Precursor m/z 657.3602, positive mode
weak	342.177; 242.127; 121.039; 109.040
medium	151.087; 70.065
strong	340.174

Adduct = [2M+Na]+
Formula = C16H23N5O2
Diagnostic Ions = 70.065 = pyrrolinium (proline/pyrrolidine immonium)
Groups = amide, pyrrolidine, pyrazole
Smiles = CCc1nc(C2CCCN2C(=O)Cc2ccn(C(C)C)n2)no1
Name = 1-[2-(5-ethyl-1,2,4-oxadiazol-3-yl)pyrrolidin-1-yl]-2-[1-(propan-2-yl)-1H-pyrazol-3-yl]ethan-1-one
Instrument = Bruker timsTOF Pro 2
Collision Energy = 60 eV
Ccs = 242.5
